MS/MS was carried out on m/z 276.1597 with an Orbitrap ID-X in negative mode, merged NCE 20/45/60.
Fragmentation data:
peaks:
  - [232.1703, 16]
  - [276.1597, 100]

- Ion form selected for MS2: [M-H]-
- Assigned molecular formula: C16H23NO3
- Annotation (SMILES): CC(C)C(NC(=O)c1ccc(C(C)(C)C)cc1)C(=O)O
- Can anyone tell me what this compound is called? 2-[(4-tert-butylphenyl)formamido]-3-methylbutanoic acid
